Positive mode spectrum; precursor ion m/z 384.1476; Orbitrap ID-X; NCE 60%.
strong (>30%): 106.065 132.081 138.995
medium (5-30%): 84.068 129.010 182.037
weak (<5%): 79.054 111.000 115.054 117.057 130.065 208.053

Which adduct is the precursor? [M+H]+
Annotated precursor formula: C21H23ClN3O2+
Mass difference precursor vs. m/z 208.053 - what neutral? C10H12N2O
Empirical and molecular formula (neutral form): C21H22ClN3O2
From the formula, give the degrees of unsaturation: 12
Molecular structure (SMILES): O=C1Nc2ccccc2CCC1N1CCN(C(=O)c2cccc(Cl)c2)CC1
Annotated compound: 3-[4-(3-chlorobenzoyl)piperazin-1-yl]-2,3,4,5-tetrahydro-1H-1-benzazepin-2-one
